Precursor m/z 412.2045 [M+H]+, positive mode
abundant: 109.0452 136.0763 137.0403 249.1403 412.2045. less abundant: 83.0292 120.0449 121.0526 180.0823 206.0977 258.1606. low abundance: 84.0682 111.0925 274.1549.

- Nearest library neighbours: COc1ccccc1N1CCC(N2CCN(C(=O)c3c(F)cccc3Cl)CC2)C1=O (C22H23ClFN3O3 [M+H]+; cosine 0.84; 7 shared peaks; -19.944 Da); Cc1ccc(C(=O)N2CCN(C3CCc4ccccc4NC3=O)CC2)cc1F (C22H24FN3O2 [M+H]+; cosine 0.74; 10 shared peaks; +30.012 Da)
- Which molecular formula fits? C23H26FN3O3
- Peak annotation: 249.1403 C14H18FN2O+; 137.0403 C8H6FO+; 121.0526 C7H7NO+; 120.0449 C7H6NO+; 109.0452 C7H6F+
- Canonical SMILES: COc1ccccc1N1CCC(N2CCN(C(=O)c3ccc(C)c(F)c3)CC2)C1=O
- Which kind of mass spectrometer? Bruker timsTOF Pro 2
- Energy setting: 20/40/60 eV combined
- CCS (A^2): 207.6
